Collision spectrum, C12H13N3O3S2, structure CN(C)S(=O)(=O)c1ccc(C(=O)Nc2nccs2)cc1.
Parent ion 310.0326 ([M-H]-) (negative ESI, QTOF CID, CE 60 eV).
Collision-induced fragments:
strong (>30%): 144.033 97.995
medium (5-30%): 174.026 132.999
weak (<5%): 202.020 101.027 176.004
Ion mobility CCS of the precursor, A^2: 170.9
